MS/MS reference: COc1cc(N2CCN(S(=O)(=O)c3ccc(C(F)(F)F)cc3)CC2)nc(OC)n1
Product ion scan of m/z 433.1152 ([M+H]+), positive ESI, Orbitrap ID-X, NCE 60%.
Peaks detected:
87.055, 3
140.058, 5
154.061, 95
155.069, 4
155.082, 4
156.077, 39
166.061, 6
168.077, 85
169.085, 30
180.077, 45
182.093, 100
194.093, 3
195.088, 2
196.108, 8
209.104, 59
223.119, 24
433.115, 3
